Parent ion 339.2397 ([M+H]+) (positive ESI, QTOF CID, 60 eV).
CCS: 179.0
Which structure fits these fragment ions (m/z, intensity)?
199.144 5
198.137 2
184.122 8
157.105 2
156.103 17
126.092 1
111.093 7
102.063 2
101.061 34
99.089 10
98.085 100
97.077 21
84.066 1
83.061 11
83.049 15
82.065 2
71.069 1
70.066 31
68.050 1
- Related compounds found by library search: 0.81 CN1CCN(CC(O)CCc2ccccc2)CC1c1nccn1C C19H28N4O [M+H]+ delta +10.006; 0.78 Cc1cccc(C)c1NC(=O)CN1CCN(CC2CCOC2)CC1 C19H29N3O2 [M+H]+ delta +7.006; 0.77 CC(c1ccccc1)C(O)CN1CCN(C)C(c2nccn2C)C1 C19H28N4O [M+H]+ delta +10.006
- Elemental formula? C17H30N4O3
- Annotate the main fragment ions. 101.061 C5H9O2+, 98.085 C5H10N2+, 70.066 C4H8N+
- Canonical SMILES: Cc1noc(C2CN(CCCCC(=O)OC(C)(C)C)CCN2C)n1
